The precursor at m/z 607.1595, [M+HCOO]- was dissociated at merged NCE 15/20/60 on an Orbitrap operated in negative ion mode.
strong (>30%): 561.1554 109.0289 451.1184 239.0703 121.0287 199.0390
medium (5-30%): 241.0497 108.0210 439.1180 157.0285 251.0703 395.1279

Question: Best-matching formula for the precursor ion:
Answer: C35H27O10-
Question: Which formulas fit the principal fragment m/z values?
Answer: 561.1554 C34H25O8-, 451.1184 C28H19O6-, 109.0289 C6H5O2-
Question: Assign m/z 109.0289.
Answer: C6H5O2-
Question: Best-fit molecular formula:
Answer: C34H26O8
Question: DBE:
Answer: 22
Question: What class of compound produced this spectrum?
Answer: Phenylpropanoids and polyketides > 2-arylbenzofuran flavonoids
Question: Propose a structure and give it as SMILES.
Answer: CC1=CC2c3c(O)cc(-c4cc5ccc(O)cc5o4)cc3OC3(c4ccc(O)cc4O)Oc4cc(O)ccc4C(C1)C23
Question: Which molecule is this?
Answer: Albanol A
Question: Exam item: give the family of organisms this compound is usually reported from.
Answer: Moraceae
